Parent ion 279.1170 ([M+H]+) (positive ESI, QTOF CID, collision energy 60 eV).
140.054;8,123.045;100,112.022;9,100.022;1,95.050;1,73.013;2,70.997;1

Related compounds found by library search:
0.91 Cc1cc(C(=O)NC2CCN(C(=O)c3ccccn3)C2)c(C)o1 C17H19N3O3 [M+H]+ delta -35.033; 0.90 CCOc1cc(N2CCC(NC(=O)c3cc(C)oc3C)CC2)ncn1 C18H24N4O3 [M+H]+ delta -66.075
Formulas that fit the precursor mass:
C14H18N2O2S (+3.0 ppm), C11H17ClF2N4 (-4.5 ppm), C16H19ClO2 (+8.5 ppm), C7H15FN8OS (+8.5 ppm); 28 CHNOPSFCl formulas within 10 ppm
Formula:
C14H18N2O2S
Loss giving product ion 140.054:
C7H9NO2
Annotation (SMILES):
CCC(NC(=O)c1c(C)coc1C)c1nc(C)cs1
